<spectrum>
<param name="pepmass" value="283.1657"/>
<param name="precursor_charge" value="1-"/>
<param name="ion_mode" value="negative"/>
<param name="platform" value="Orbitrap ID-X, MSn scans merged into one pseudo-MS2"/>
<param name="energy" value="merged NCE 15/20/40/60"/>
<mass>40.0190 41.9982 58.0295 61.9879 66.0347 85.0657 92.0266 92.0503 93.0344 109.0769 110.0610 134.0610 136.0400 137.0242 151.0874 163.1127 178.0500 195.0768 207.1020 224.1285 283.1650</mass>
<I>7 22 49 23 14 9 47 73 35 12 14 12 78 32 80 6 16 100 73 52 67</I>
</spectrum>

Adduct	[M-H]-
Formula	C14H24N2O4
Groups	carboxylic acid; amide; primary amine
Smiles	CCC(CC)OC1C=C(C(=O)O)CC(N)C1NC(C)=O
Name	Oseltamivir acid
